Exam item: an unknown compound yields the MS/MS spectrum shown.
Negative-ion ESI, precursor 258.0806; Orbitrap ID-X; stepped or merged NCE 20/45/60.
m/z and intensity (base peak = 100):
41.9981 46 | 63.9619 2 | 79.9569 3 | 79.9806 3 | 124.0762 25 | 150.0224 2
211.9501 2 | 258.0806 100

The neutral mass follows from [M-H]- as 258.0806 + 1.0073 = 259.0879 Da.
We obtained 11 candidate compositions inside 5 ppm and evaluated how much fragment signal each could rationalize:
C11H17NO4S +0.2 ppm, 98%
C9H11F2N5O2 -0.8 ppm, 89%
C10H15FN3O2P -2.8 ppm, 89%
C12H10FN5O +3.6 ppm, 89%
Result: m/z 79.9569 explained (O3S-, C11H17NO4S); not explained (C9H11F2N5O2).
Fragment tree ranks C11H17NO4S first (+0.2 ppm, RDBE 4).
Assigned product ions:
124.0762 C7H10NO-, loss of C4H6O3S
41.9981 CNO-, loss of C10H16O3S; cyanate
Likely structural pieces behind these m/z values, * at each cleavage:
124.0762 *NC(=O)C1CC1C1CC1
Identified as O=C(NS(=O)(=O)C1CCOC1)C1CC1C1CC1 (molecular formula C11H17NO4S).
